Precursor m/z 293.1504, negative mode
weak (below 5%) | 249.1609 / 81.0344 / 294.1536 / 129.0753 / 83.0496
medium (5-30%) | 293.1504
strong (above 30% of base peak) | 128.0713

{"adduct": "[M-H]-", "candidate_formulas": "C15H22N2O4 (-1.0 ppm), C15H28ClFS (-2.6 ppm), C8H19F5N6 (-5.0 ppm), C18H24ClF (+8.9 ppm); 22 CHNOPSFCl formulas within 10 ppm", "formula": "C15H22N2O4", "precursor_ion": "C15H21N2O4-", "fragments": "249.1609 C14H21N2O2-; 128.0713 C6H10NO2-; 81.0344 C5H5O-", "smiles": "n1oc(CC)c(CC(=O)N2CCC(C)(C(=O)O)C2)c1CC", "name": "1-[2-(3,5-diethyl-1,2-oxazol-4-yl)acetyl]-3-methylpyrrolidine-3-carboxylic acid", "instrument": "Bruker timsTOF Pro 2", "collision_energy": "20/40/60 eV combined", "ccs": "185.0"}
